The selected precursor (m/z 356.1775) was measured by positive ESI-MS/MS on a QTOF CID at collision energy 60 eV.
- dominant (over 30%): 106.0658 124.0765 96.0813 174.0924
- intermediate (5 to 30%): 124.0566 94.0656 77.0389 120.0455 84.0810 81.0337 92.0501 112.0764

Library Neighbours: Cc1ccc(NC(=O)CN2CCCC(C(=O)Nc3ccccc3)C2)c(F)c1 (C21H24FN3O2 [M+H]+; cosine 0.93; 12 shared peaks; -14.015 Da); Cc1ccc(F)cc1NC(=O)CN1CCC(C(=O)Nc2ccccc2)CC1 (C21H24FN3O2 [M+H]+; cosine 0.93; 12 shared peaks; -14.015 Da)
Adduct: [M+H]+
Formula: C20H22FN3O2
Fragments: 124.0566 C7H7FN+, 96.0813 C6H10N+, 94.0656 C6H8N+
Smiles: C1CN(CC(=O)Nc2ccc(F)cc2)CCC1C(=O)Nc1ccccc1
